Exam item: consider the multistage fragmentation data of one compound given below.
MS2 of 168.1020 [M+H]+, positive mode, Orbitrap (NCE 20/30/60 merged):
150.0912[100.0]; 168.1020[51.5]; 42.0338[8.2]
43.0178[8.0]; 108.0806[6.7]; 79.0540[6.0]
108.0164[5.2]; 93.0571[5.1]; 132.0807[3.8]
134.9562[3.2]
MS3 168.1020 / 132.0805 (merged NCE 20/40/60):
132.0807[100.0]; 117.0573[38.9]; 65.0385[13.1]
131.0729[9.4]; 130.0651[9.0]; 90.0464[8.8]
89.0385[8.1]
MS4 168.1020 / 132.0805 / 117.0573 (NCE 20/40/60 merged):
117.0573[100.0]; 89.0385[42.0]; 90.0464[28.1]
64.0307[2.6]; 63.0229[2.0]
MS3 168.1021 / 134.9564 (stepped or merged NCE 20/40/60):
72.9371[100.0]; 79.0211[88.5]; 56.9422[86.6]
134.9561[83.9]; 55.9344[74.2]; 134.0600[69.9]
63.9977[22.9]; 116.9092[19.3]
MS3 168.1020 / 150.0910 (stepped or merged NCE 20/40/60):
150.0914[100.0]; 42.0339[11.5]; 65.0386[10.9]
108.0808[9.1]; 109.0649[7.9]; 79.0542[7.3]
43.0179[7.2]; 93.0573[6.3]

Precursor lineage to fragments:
C9H14NO2+, minus H4O2 gives C9H10N+, minus CH3 gives C8H7N+
C9H14NO2+, minus H2O gives C9H12NO+
formula	C9H13NO2
class	Organoheterocyclic compounds > Pyridines and derivatives > Hydropyridines
smiles	CC(=O)C1=C(C)NC(C)CC1=O
